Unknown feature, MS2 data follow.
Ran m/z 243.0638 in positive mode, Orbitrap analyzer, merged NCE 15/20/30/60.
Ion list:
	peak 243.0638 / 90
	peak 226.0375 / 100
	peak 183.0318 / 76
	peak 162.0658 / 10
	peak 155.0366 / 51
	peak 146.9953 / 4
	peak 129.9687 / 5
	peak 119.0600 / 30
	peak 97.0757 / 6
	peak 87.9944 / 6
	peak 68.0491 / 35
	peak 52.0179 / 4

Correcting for [M+H]+, the parent compound comes out at 243.0638 - 1.0073 = 242.0565 Da.
Exam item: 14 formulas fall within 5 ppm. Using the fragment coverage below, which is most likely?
C8H11N4O3P -1.5 ppm, 100%
C9H11ClN4O2 -2.2 ppm, 100%
C6H14N2O6S -3.0 ppm, 83%
Fragment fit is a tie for C9H11ClN4O2 and C8H11N4O3P. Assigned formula C9H11ClN4O2 (-2.2 ppm, RDBE 6).
What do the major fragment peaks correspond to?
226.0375 C9H9ClN3O2+, loss of ammonia (H3N)
183.0318 C8H8ClN2O+, loss of CH4N2O
162.0658 C8H8N3O+, loss of CH4ClNO
97.0757 C5H9N2+, loss of C4H3ClN2O2
68.0491 C4H6N+, loss of C5H6ClN3O2
The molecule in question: Tipiracil (C9H11ClN4O2), SMILES N=C1CCCN1Cc1nc(O)nc(O)c1Cl.
